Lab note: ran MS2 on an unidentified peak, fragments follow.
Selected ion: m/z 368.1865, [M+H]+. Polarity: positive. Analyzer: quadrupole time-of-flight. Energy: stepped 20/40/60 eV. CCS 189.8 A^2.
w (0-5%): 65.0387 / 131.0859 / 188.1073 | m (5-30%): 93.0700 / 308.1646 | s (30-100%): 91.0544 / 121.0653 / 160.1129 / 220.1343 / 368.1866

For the [M+H]+ case the neutral comes to 368.1865 - 1.0073 = 367.1792 Da.
Within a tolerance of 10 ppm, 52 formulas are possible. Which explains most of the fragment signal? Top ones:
C15H25N7O2S +0.5 ppm, 100%
C19H26FNO5 -0.8 ppm, 100%
C22H25NO4 +2.4 ppm, 100%
C20H22FN5O -4.4 ppm, 100%
Candidate C22H25NO4 preferred (+2.4 ppm, RDBE 11); candidates such as C15H25N7O2S achieve the same coverage only with more heteroatom kinds.
Which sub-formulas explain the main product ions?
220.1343 C13H18NO2+, loss of C9H8O2
160.1129 C11H14N+, loss of C11H12O4
121.0653 C8H9O+, loss of C14H17NO3
93.0700 C7H9+, loss of C15H17NO4
91.0544 C7H7+, loss of C15H19NO4; benzyl/tropylium
Annotated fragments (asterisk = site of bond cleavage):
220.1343 *N1CCC(C(=O)OC)(c2ccccc2)CC1
160.1129 *N1CCC(*)(c2ccccc2)CC1
121.0653 *Cc1ccccc1OC
93.0700 *Cc1ccccc1*
Spectrum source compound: N1(C(=O)Cc2ccccc2OC)CCC(C(=O)OC)(c2ccccc2)CC1, C22H25NO4.
